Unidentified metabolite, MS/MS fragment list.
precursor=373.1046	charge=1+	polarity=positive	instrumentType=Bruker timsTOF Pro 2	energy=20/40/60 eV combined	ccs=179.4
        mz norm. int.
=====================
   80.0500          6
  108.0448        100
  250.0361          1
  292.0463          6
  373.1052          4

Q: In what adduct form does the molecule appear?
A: [M+H]+
Q: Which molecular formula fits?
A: C16H16ClF3N4O
Q: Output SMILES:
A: Cn1cccc1C(=O)N1CCN(c2ncc(C(F)(F)F)cc2Cl)CC1
Q: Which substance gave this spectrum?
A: 1-[3-chloro-5-(trifluoromethyl)pyridin-2-yl]-4-(1-methyl-1H-pyrrole-2-carbonyl)piperazine
